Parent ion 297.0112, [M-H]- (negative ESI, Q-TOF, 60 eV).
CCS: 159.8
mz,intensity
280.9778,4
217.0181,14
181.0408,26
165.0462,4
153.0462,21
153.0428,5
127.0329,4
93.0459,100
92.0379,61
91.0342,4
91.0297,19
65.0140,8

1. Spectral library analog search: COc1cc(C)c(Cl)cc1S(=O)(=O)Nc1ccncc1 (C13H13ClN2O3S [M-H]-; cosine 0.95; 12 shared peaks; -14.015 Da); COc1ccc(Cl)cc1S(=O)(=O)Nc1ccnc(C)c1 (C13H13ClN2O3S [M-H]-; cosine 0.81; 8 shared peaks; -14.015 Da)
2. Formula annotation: C12H11ClN2O3S
3. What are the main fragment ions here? 280.9778 C11H6ClN2O3S-; 93.0459 C5H5N2-; 92.0379 C5H4N2-; 91.0297 C5H3N2-
4. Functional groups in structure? methoxy, sulfonamide, benzene ring, pyridine, aryl chloride
5. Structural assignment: COc1ccc(Cl)cc1S(=O)(=O)Nc1ccncc1
